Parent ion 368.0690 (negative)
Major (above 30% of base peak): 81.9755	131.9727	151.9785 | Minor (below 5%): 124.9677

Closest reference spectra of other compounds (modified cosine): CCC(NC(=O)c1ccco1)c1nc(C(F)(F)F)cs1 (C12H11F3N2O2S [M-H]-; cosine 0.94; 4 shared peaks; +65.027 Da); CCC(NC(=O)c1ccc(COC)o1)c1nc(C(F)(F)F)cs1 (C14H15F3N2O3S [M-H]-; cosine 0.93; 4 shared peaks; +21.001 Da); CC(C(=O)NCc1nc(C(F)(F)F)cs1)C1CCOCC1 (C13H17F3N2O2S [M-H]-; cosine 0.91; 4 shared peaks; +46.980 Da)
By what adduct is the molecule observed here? [M-H]-
What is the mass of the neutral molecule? 369.0759
Identify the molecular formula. C16H14F3N3O2S
Interpreted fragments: 151.9785 C4HF3NS-; 131.9727 C4F2NS-; 81.9755 C3NS-
What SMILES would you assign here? FC(F)(F)c1csc(CNC(=O)c2ccccc2N2CCCC2=O)n1
Instrument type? Bruker timsTOF Pro 2
Energy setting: 40 eV
Collision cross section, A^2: 182.1
